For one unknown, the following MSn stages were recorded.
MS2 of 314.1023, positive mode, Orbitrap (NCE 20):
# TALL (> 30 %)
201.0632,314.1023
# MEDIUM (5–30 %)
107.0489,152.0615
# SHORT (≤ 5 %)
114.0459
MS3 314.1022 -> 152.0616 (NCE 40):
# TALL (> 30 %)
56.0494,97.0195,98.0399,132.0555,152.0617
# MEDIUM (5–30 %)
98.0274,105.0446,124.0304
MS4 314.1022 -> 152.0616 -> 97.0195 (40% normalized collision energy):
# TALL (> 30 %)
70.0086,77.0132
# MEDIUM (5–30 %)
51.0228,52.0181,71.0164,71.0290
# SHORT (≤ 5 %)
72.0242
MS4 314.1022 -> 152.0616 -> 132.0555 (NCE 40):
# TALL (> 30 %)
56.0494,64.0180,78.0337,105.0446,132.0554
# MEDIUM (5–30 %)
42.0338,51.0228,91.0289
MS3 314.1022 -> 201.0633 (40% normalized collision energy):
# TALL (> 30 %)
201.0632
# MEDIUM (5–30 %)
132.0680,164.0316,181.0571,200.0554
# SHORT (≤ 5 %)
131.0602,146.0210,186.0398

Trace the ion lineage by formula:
C13H12F4N5+ -(C6H5F3N2)-> C7H7FN3+ -(C3H5N)-> C4H2FN2+
C13H12F4N5+ -(C6H5F3N2)-> C7H7FN3+ -(FH)-> C7H6N3+
C13H12F4N5+ -(C4H4FN3)-> C9H8F3N2+
Adduct	[M+H]+
Formula	C13H11F4N5
Smiles	Fc1cncnc1NC1CN(c2cc(C(F)(F)F)ccn2)C1
